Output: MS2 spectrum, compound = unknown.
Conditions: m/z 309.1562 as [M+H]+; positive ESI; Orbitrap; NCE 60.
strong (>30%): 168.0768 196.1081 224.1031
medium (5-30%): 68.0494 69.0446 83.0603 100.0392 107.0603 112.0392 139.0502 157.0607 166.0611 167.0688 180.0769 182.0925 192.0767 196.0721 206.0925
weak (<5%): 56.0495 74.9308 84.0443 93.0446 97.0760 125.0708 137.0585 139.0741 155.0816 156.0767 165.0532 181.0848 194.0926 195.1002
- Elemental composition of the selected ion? C14H21N4O4+
- The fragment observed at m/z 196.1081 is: C9H14N3O2+
- Fragment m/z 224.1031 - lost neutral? C4H7NO
- Determine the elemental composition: C14H20N4O4
- Structure, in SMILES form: c1c(OC)nc(N2CCOC(C(=O)NC3CC3)C2)nc1OC
